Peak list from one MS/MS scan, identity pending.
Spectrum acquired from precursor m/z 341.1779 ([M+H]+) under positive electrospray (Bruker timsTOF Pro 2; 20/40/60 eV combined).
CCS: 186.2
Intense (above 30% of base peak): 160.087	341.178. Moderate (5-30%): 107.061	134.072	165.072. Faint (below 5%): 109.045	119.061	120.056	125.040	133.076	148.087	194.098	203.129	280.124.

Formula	C19H21FN4O
Groups	tertiary amine, benzene ring, morpholine, imidazole, pyrimidine, aryl fluoride
Smiles	C1CN(Cc2cn3c(C)cc(C)nc3n2)CC(c2ccc(F)cc2)O1
